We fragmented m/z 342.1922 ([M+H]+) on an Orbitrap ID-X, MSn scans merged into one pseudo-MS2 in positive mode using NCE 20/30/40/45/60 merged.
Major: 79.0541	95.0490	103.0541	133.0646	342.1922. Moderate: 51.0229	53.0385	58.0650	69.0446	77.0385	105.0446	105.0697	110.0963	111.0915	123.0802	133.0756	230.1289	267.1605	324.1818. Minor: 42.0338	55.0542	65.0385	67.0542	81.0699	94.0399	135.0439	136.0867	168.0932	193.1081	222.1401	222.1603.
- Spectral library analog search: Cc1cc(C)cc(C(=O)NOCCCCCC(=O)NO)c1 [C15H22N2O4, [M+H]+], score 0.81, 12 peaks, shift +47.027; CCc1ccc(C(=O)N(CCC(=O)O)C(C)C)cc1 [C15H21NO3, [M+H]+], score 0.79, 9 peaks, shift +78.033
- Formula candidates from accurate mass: C18H23N5O2 (-0.7 ppm), C10H25ClFN9O (-1.6 ppm), C13H23F4N5O (+3.1 ppm), C17H27NO6 (+3.2 ppm); 15 CHNOPSFCl formulas within 5 ppm
- Predicted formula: C18H23N5O2
- formula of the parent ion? C18H24N5O2+
- Which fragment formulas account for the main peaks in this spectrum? 133.0646 C9H9O+; 103.0541 C8H7+; 79.0541 C6H7+; 77.0385 C6H5+; 58.0650 C3H8N+
- Which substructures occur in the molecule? amide; methoxy; benzene ring; pyrrolidine
- Inferred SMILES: CCc1ccc(C(=O)NCc2nc(OC)nc(N3CCCC3)n2)cc1
